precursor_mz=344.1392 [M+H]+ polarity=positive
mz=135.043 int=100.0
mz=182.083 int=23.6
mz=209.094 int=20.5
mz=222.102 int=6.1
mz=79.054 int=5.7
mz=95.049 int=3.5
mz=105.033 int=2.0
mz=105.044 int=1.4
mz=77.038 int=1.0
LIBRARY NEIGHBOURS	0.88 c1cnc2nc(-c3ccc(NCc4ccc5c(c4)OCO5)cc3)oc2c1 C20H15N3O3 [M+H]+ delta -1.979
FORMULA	C21H17N3O2
FRAGMENTS	222.102 C14H12N3+; 209.094 C13H11N3+; 135.043 C8H7O2+; 95.049 C6H7O+; 79.054 C6H7+
GROUPS	aniline nitrogen, benzene ring, imidazole
SMILES	c1cc(NCc2ccc3c(c2)OCO3)cc(-c2nc3ccccc3[nH]2)c1
INSTRUMENT	Orbitrap ID-X
COLLISION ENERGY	NCE 60%
